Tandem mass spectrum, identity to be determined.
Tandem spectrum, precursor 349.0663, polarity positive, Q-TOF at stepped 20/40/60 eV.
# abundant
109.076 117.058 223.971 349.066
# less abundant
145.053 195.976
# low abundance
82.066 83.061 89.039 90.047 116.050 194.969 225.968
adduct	[M+H]+
formula	C15H17BrN4O
groups	amide; pyridine; pyrazole; aryl bromide
smiles	Cn1cc(CCNC(=O)c2cc(Br)cnc2C2CC2)cn1
